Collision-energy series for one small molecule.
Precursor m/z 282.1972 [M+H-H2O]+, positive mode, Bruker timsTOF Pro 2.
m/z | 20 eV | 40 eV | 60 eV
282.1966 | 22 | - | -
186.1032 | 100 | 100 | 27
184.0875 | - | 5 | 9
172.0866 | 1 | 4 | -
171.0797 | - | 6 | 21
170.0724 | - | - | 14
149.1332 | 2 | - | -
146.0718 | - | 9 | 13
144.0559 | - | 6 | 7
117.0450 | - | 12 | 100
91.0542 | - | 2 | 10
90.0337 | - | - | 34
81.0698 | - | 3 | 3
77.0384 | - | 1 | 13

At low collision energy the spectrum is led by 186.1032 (C11H12N3+); at high energy, 117.0450 (C7H5N2+) takes over.
fragments	186.1032 C11H12N3+, 171.0797 C10H9N3+, 170.0724 C10H8N3+, 146.0718 C8H8N3+, 117.0450 C7H5N2+, 91.0542 C7H7+, 90.0337 C6H4N+, 77.0384 C6H5+
formula	C18H25N3O
smiles	Cc1ccc(N2CCCC2C2CCCCC2(C)O)nc1C#N
